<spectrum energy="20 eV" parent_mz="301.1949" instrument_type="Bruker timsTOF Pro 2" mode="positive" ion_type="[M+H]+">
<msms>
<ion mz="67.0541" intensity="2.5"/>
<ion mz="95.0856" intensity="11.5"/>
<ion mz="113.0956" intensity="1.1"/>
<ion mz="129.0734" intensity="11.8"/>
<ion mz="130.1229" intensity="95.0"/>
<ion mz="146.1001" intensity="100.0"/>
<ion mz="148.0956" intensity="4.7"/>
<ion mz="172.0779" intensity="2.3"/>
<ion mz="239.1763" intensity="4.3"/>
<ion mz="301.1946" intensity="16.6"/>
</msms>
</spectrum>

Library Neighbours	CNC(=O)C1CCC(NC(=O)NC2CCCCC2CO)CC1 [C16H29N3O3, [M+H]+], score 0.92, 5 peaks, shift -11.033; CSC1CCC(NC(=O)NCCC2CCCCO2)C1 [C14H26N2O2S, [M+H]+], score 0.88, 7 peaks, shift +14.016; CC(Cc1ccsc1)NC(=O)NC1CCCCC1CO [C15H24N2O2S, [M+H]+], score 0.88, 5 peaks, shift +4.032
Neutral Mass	300.1871
Candidate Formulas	C15H25F5 (-0.1 ppm), C15H28N2O2S (+1.6 ppm), C17H29ClO2 (+6.7 ppm); 14 CHNOPSFCl formulas within 10 ppm
Formula	C15H28N2O2S
Precursor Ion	C15H29N2O2S+
Fragments	239.1763 C13H23N2O2+, 146.1001 C7H16NS+, 130.1229 C7H16NO+, 129.0734 C7H13S+, 95.0856 C7H11+
Smiles	CCSC1CCC(NC(=O)NC2CCCCC2CO)C1
